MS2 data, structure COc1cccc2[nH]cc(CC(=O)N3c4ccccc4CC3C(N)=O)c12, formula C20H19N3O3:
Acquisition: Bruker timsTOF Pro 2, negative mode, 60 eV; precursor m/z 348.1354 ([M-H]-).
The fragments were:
BIG PEAKS, over 30% | 116.051 [C8H6N-]
MID-SIZE PEAKS, 5 to 30% | 104.051 [C7H6N-],130.065 [C9H8N-],131.038 [C8H5NO-],143.038 [C9H5NO-],143.062 [C9H7N2-],157.054 [C10H7NO-],158.060,171.034 [C10H5NO2-]
SMALL PEAKS, up to 5% | 129.056
Ion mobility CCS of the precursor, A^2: 179.6
